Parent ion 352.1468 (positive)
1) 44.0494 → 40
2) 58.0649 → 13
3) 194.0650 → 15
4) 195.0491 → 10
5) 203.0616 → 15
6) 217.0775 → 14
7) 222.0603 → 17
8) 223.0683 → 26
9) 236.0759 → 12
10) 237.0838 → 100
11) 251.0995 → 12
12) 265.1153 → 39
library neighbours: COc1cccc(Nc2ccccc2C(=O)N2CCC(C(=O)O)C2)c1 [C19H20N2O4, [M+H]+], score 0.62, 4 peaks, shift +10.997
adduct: [M+H]+
candidate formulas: C17H19F2N3O3 (+0.2 ppm), C14H24Cl2FN5 (+0.7 ppm), C10H25ClF2N5O2P (-2.1 ppm), C12H22F5N3OS (-2.4 ppm), C10H16F3N9O2 (+4.6 ppm); 33 CHNOPSFCl formulas within 5 ppm
formula: C17H19F2N3O3
fragments: 265.1153 C14H15F2N2O+; 237.0838 C12H11F2N2O+; 223.0683 C11H9F2N2O+; 222.0603 C11H8F2N2O+; 217.0775 C12H10FN2O+; 203.0616 C11H8FN2O+; 194.0650 C10H8F2N2+; 44.0494 C2H6N+
class: Quinolines and derivatives / Quinoline carboxylic acids
smiles: CCn1cc(C(=O)O)c(=O)c2cc(F)c(N3CCNC(C)C3)c(F)c21
name: lomefloxacin
instrument: Orbitrap ID-X
collision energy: NCE 60
